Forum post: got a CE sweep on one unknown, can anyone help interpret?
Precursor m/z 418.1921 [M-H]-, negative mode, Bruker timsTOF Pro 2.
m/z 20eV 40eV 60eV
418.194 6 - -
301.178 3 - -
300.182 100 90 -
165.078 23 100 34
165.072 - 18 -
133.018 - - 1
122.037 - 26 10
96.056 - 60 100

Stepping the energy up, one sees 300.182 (C16H22N5O-) lose its lead to 96.056 (C4H6N3-).
Which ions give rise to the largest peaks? 300.182 C16H22N5O-, 165.078 C7H9N4O-, 122.037 C5H4N3O-, 96.056 C4H6N3-
From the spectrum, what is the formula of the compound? C20H29N5O3S
Which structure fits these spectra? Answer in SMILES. Cc1cc(NC(=O)CN(C)Cc2ccccc2N(C)C)n(C2CCS(=O)(=O)C2)n1
